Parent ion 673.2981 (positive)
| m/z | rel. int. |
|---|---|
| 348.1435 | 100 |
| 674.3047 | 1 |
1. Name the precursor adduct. [2M+Na]+
2. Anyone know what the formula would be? C17H19N5O2
3. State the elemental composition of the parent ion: C34H38N10NaO4+
4. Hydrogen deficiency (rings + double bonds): 11
5. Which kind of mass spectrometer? Bruker timsTOF Pro 2
6. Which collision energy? 20 eV
7. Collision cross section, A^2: 277.7
